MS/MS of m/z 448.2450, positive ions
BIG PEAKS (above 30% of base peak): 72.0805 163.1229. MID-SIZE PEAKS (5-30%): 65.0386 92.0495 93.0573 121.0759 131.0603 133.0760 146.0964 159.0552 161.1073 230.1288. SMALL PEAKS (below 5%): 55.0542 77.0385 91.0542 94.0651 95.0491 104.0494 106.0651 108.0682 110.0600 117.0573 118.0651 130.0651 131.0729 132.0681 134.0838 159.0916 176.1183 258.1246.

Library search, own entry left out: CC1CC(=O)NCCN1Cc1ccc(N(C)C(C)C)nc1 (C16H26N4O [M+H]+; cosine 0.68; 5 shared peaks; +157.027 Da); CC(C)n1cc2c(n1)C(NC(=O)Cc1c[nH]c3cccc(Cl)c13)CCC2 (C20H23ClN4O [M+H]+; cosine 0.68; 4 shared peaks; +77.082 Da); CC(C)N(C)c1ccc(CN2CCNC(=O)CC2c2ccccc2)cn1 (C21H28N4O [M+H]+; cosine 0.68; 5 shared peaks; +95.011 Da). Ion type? [M+H]+. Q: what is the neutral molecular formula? C24H29N7O2. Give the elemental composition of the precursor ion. C24H30N7O2+. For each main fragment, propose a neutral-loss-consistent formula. 230.1288 C13H16N3O+, 163.1229 C10H15N2+, 161.1073 C10H13N2+, 133.0760 C8H9N2+, 121.0759 C7H9N2+, 93.0573 C6H7N+, 72.0805 C4H10N+, 65.0386 C5H5+. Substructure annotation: amide; aniline nitrogen; benzene ring; pyrrolidine. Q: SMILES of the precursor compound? CCCC(NC(=O)Cc1ccc(-n2cnnn2)cc1)C(=O)Nc1cccc(N2CCCC2)c1. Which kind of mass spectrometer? Orbitrap ID-X, MSn scans merged into one pseudo-MS2. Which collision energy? merged NCE 20/30/40/60.
